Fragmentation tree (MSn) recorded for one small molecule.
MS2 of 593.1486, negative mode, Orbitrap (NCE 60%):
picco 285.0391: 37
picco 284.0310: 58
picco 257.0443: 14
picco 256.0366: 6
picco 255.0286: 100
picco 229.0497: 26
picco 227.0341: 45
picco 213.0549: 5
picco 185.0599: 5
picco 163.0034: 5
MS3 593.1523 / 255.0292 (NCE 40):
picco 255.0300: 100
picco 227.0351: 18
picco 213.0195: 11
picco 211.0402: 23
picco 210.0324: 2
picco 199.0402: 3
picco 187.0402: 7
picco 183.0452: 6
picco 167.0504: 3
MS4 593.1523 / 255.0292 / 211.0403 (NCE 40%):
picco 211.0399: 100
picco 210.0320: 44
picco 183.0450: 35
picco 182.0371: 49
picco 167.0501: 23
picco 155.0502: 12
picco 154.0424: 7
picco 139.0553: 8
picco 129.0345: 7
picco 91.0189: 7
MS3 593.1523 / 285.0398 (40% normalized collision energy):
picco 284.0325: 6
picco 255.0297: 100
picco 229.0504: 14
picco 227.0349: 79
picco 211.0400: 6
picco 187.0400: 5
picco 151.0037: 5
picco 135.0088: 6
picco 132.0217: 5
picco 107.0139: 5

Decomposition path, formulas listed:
C27H29O15-, minus C13H22O10 gives C14H7O5-, minus CO2 gives C13H7O3-
C27H29O15-, minus C12H20O9 gives C15H9O6-
ADDUCT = [M-H]-
FORMULA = C27H30O15
SMILES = C(OC1OC(C)C(O)C(O)C1O)C1OC(Oc2c(-c3ccc(O)cc3)oc3cc(O)cc(O)c3c2=O)C(O)C(O)C1O
